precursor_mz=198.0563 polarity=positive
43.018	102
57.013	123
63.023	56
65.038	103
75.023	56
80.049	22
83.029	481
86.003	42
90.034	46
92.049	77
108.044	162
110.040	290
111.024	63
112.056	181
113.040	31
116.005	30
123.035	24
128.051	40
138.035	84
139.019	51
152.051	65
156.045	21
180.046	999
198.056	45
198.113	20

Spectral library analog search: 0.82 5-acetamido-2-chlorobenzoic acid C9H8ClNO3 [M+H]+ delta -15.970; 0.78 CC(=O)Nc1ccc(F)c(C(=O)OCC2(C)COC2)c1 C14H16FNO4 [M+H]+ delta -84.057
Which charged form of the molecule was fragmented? [M+H]+
From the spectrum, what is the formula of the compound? C9H8FNO3
What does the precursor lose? H2O (water) to 180.046
Connectivity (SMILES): CC(=O)Nc1ccc(F)c(C(=O)O)c1
Molecule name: 5-acetamido-2-fluorobenzoic acid
Which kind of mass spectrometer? Orbitrap ID-X, MSn scans merged into one pseudo-MS2
Which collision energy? merged NCE 20/30/40/60
